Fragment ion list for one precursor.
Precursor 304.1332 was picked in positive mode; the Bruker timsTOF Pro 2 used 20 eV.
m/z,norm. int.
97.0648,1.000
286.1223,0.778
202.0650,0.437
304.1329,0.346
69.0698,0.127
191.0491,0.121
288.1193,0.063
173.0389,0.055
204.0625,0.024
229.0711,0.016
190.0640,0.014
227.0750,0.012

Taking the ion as [M+H]+, the neutral mass is 304.1332 - 1.0073 = 303.1259 Da.
For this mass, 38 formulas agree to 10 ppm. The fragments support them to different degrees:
C20H17NO2 0.0 ppm, 96%
C11H19FN5O2P -0.4 ppm, 97%
C12H21N3O4S +2.1 ppm, 96%
C13H14FN7O +5.1 ppm, 98%
Tie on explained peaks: C12H21N3O4S vs C13H14FN7O. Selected C12H21N3O4S at +2.1 ppm, RDBE 4.
Explained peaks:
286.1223 C12H20N3O3S+, loss of water (H2O)
202.0650 C7H12N3O2S+, loss of C5H10O2
173.0389 C6H9N2O2S+, loss of C6H13NO2
97.0648 C6H9O+, loss of C6H13N3O3S
69.0698 C5H9+, loss of C7H13N3O4S
It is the C12H21N3O4S compound drawn as CC(C)c1nc(S(=O)(=O)NCC(C(=O)O)C(C)C)c[nH]1.
